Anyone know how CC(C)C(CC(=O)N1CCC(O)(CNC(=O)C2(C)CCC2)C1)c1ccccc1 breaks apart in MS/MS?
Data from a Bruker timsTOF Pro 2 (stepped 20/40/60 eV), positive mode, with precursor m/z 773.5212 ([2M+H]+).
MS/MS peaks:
ProductMz | int | assignment
82.0655 | 17 | C5H8N+
133.0993 | 4 | C10H13+
195.1499 | 16 | C11H19N2O+
213.1595 | 34 | C11H21N2O2+
387.2651 | 100 | C23H35N2O3+
CCS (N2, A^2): 284.8
